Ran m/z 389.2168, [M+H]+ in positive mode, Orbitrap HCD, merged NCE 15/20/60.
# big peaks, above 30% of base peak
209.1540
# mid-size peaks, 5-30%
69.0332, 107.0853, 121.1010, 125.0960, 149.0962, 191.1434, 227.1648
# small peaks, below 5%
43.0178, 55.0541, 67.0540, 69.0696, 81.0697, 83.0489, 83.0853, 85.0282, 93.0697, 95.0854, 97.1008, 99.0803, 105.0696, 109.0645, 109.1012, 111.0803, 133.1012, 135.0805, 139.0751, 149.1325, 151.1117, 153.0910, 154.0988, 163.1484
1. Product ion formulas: 227.1648 C13H23O3+, 209.1540 C13H21O2+, 191.1434 C13H19O+
2. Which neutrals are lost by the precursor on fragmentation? C6H10O5 (an anhydrohexose) to 227.1648, C6H12O6 (a hexose) to 209.1540
3. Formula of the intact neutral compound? C19H32O8
4. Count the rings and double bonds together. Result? 4
5. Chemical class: Fatty Acyls / Fatty acyl glycosides
6. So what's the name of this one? icariside B5
7. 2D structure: CC1=CC(=O)CC(C)(C)C1(O)CCC(C)OC1OC(CO)C(O)C(O)C1O
8. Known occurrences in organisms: Sarcandra glabra, Camellia sinensis
